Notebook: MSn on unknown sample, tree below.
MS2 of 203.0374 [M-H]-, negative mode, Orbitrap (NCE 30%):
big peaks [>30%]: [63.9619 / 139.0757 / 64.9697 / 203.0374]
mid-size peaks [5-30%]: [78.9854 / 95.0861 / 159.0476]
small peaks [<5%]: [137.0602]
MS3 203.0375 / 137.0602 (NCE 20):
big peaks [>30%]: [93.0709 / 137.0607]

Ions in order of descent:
C8H11O4S-, minus H2O2S gives C8H9O2-
{"formula": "C8H12O4S", "smiles": "O=S1(=O)CCC2(CC1)CC2C(=O)O"}
